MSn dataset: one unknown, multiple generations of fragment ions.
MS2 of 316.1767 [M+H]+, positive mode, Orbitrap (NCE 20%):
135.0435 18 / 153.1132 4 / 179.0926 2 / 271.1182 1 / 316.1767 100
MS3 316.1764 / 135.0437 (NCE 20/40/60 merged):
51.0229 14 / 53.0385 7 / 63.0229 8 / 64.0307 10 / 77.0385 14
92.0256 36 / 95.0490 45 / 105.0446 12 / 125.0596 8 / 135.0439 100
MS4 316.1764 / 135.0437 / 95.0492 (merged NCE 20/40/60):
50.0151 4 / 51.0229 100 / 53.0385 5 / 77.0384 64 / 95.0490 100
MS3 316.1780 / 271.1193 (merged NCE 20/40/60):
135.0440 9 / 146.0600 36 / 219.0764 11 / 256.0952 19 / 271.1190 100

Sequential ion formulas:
C16H22N5O2+, minus C8H15N5 gives C8H7O2+, minus C2O gives C6H7O+
C16H22N5O2+, minus C2H7N gives C14H15N4O2+
{"formula": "C16H21N5O2", "smiles": "COc1ccc(C(=O)Nc2cnc(N(C)C)nc2N(C)C)cc1"}
